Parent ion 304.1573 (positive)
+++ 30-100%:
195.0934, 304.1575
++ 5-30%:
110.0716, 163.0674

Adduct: [M+H]+
Candidate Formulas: C15H18FN5O (+1.6 ppm), C18H17N5 (+5.4 ppm), C12H24F3NO2S (+6.7 ppm), C12H22FN5OS (-9.5 ppm); 23 CHNOPSFCl formulas within 10 ppm
Formula: C15H18FN5O
Fragments: 195.0934 C10H12FN2O+; 163.0674 C9H8FN2+; 110.0716 C5H8N3+
Smiles: COC1CC(c2nnc3n2CCC3)N(c2ncccc2F)C1
Instrument: Bruker timsTOF Pro 2
Collision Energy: 20 eV
Ccs: 166.4
